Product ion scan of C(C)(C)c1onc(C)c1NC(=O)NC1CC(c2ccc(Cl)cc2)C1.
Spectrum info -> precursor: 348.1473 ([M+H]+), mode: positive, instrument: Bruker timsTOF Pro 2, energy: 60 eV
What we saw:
  81.057:49 C5H7N+
  82.065:46 C5H8N+
  86.096:46
  115.054:68 C9H7+
  124.075:87 C7H10NO+
  125.016:67 C7H6Cl+
  129.070:100 C10H9+
  130.078:87 C10H10+
Collision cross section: 196.3
